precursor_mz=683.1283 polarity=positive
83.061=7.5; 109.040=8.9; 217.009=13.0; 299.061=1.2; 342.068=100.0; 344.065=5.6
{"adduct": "[2M+H]+", "formula": "C14H16ClN3O3S", "fragments": "109.040 C5H5N2O+, 83.061 C4H7N2+", "smiles": "CCS(=O)(=O)c1cc(Cl)cc(CNC(=O)c2cnn(C)c2)c1", "instrument": "Bruker timsTOF Pro 2", "collision_energy": "stepped 20/40/60 eV", "ccs": "235.3"}
